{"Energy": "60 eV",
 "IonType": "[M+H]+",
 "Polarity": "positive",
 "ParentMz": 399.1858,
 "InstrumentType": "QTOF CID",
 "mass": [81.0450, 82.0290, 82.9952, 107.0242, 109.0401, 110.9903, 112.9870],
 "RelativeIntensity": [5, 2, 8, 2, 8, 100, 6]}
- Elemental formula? C21H26N4O2S
- Translate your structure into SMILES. O=C(c1ccsc1)N1CCCC(C2CCN(C(=O)c3ccnnc3)CC2)CC1
